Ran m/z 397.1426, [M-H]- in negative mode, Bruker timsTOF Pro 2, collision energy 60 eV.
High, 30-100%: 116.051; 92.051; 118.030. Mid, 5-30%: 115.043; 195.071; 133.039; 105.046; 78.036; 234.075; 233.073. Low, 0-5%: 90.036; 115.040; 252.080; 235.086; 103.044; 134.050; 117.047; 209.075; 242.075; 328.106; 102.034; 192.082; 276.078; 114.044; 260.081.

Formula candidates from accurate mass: C10H25ClF2N6O6 (+1.7 ppm), C22H18N6O2 (+1.9 ppm), C18H23F5O4 (-4.5 ppm), C16H26ClF3N4S (-5.0 ppm); 143 CHNOPSFCl formulas within 10 ppm
Chemical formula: C22H18N6O2
Which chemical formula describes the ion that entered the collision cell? C22H17N6O2-
Best-matching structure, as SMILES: N(C(=O)c1cccc(-n2ccnn2)c1)c1ccc(C(=O)NCc2ccncc2)cc1
What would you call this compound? N-(4-{[(pyridin-4-yl)methyl]carbamoyl}phenyl)-3-(1H-1,2,3-triazol-1-yl)benzamide
